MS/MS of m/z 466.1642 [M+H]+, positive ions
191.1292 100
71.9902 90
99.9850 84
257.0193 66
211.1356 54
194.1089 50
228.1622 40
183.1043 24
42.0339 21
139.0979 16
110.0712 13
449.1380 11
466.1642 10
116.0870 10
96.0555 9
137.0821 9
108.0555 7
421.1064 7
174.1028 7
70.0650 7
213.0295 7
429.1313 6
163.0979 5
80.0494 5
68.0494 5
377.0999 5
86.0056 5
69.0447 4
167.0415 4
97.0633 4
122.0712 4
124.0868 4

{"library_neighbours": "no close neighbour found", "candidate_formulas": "C14H27N9O5S2 (-1.6 ppm), C13H26ClF6N5O4 (-1.8 ppm), C20H22F3N7OS (+2.3 ppm), C15H32ClN3O9S (+4.6 ppm), C22H21ClFN9 (-5.0 ppm); 123 CHNOPSFCl formulas within 5 ppm", "formula": "C20H22F3N7OS", "precursor_ion": "C20H23F3N7OS+", "class": "Thiazoles", "smiles": "Cn1ncc(NC(=O)c2nc(-c3c(F)cccc3F)sc2N)c1N1CCC(N)C(F)CC1", "instrument": "Orbitrap ID-X, MSn scans merged into one pseudo-MS2", "collision_energy": "NCE 20/30/40/60 merged"}
